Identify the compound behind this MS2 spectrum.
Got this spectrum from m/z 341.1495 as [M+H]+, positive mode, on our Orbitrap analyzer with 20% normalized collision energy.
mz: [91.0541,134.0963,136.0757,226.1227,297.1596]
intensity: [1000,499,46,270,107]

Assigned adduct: [M+H]+. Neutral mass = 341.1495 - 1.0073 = 340.1422 Da.
Candidate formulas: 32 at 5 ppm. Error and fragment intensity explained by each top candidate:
C19H20N2O4 -0.2 ppm, 100%
C10H22FN6O4P -0.6 ppm, 100%
C9H18F2N8O4 +0.9 ppm, 100%
Rather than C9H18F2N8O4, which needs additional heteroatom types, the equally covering C19H20N2O4 is selected (-0.2 ppm, RDBE 11).
Annotated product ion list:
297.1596 C18H21N2O2+, loss of carbon dioxide (CO2)
136.0757 C8H10NO+, loss of C11H11NO3
134.0963 C9H12N+, loss of C10H9NO4
91.0541 C7H7+, loss of C12H14N2O4; benzyl/tropylium
Interpreted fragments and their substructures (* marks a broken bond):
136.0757 *NCC(=O)c1ccccc1
91.0541 *Cc1ccccc1
Solution: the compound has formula C19H20N2O4 and SMILES CC(NC(=O)OCc1ccccc1)C(=O)NCC(=O)c1ccccc1.
